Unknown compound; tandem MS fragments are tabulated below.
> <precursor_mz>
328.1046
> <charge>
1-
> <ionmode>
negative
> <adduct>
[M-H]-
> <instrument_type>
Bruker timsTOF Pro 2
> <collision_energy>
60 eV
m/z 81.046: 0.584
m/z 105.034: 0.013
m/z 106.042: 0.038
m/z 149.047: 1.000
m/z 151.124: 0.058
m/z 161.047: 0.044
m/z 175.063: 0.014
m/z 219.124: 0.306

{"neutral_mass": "329.1122", "precursor_ion": "C13H16F2N5OS-", "fragments": "151.124 C9H15N2-, 81.046 C4H5N2-", "formula": "C13H17F2N5OS", "rdbe": "7", "smiles": "CCC(CC)n1nc(C(=O)Nc2nnc(C(F)F)s2)cc1C"}
